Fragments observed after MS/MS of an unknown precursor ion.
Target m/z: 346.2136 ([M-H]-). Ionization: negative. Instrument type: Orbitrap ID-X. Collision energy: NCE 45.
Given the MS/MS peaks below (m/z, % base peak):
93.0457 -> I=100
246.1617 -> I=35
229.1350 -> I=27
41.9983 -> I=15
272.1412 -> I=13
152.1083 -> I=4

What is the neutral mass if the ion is [M-H]-? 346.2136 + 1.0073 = 347.2209 Da.
Q: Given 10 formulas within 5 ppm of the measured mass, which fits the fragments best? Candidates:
C19H29N3O3 0.0 ppm, 100%
C13H30N7O2P +2.9 ppm, 100%
C12H26FN9O2 +4.4 ppm, 100%
Tied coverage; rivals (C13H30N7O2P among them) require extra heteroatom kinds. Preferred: C19H29N3O3, 0.0 ppm, RDBE 7.
Main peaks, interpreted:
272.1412 C15H18N3O2-, loss of C4H10O
246.1617 C14H20N3O-, loss of C5H8O2 (Boc group as isobutene + CO2)
229.1350 C14H17N2O-, loss of C5H11NO2
152.1083 C9H14NO-, loss of C10H14N2O2
93.0457 C5H5N2-, loss of C14H23NO3
41.9983 CNO-, loss of C18H28N2O2; cyanate
Proposed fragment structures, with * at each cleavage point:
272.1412 *C(=O)NC(C)C1CCC(C(=O)Nc2ccncc2)CC1
246.1617 *NC(C)C1CCC(C(=O)Nc2ccncc2)CC1
229.1350 *C(C)C1CCC(C(=O)Nc2ccncc2)CC1
93.0457 *Nc1ccncc1
The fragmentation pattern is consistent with c1cc(NC(=O)C2CCC(C(C)NC(=O)OC(C)(C)C)CC2)ccn1, formula C19H29N3O3.
